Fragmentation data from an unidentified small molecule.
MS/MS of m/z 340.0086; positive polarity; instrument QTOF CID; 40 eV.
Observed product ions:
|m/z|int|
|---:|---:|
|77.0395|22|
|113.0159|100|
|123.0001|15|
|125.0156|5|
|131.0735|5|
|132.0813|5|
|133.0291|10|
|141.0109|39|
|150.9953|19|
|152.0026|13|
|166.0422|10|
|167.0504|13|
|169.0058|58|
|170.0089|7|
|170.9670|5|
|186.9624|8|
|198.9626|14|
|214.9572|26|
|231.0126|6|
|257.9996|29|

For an [M+H]+ ion, the uncharged species has mass 340.0086 - 1.0073 = 339.0013 Da.
101 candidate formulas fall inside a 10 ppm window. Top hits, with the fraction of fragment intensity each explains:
C11H10N5O2PS2 -0.1 ppm, 100%
C11H12Cl2FN3O2S +0.6 ppm, 100%
C11H14ClNO5S2 +3.3 ppm, 100%
C10H14NO6PS2 +3.9 ppm, 100%
While C11H14ClNO5S2 and C11H10N5O2PS2 explain an equal share of the peaks, the assignment goes to C11H14ClNO5S2 (+3.3 ppm, RDBE 5).
Explained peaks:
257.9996 C10H9ClNO3S+, loss of CH6O2S
214.9572 C8H4ClO3S+, loss of C3H11NO2S
198.9626 C8H4ClO2S+, loss of C3H11NO3S
169.0058 C8H6ClO2+, loss of C3H9NO3S2
150.9953 C8H4ClO+, loss of C3H11NO4S2
141.0109 C7H6ClO+, loss of C4H9NO4S2
123.0001 C7H4Cl+, loss of C4H11NO5S2
113.0159 C6H6Cl+, loss of C5H9NO5S2
77.0395 C6H5+, loss of C5H10ClNO5S2; phenyl
Fragment-to-structure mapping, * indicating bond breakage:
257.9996 *CCNS(=O)(=O)c1cc(Cl)cc(C(*)=O)c1C
214.9572 *C(=O)c1cc(Cl)cc(S(*)(=O)=O)c1C
169.0058 *c1cc(Cl)cc(C(=O)O)c1C
150.9953 *C(=O)c1cc(Cl)cc(*)c1C
It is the C11H14ClNO5S2 compound drawn as Cc1c(C(=O)O)cc(Cl)cc1S(=O)(=O)NCC[S+](C)[O-].
